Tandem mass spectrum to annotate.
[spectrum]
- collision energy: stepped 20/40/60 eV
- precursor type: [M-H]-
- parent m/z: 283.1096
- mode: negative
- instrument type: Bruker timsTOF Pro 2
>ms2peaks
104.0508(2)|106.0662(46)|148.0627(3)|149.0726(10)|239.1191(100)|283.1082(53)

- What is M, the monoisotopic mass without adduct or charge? 284.1161
- Formula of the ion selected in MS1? C16H15N2O3-
- Annotate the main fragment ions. 239.1191 C15H15N2O-, 149.0726 C8H9N2O-, 106.0662 C7H8N-
- Deduce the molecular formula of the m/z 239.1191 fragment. C15H15N2O-
- Neutral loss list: CO2 (carbon dioxide) to 239.1191
- From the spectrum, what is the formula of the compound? C16H16N2O3
- Total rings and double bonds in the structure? 10
- Substructures: carboxylic acid; amide; benzene ring; pyridine
- Please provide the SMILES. O=C(NCc1cccc(C(=O)O)c1)c1ccc(C)nc1C
- Which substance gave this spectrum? 3-{[(2,6-dimethylpyridin-3-yl)formamido]methyl}benzoic acid
